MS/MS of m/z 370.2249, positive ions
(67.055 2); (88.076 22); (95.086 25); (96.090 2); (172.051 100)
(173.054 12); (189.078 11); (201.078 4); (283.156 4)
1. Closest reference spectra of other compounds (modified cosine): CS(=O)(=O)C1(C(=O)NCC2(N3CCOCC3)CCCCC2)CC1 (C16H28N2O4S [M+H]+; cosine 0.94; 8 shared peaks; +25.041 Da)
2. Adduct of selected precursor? [M+H]+
3. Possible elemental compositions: C14H29F2N5O4 (-3.1 ppm), C20H27N5O2 (+3.1 ppm), C20H35NOS2 (+4.4 ppm); 34 CHNOPSFCl formulas within 10 ppm
4. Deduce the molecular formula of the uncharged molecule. C20H27N5O2
5. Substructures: amide; tertiary amine; benzene ring; morpholine
6. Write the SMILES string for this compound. O=C(NCC1(N2CCOCC2)CCCCC1)c1cnn(-c2ccccc2)n1
7. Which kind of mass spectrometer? Bruker timsTOF Pro 2
8. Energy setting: 40 eV
9. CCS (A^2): 193.6
